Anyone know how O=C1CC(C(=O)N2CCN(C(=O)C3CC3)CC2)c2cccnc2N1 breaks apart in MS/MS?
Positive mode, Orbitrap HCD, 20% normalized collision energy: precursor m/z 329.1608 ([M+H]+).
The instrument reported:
69.033:377[C4H5O+] 147.055:56[C8H7N2O+] 155.118:35[C8H15N2O+] 261.135:855[C13H17N4O2+] 329.161:999[C17H21N4O3+]
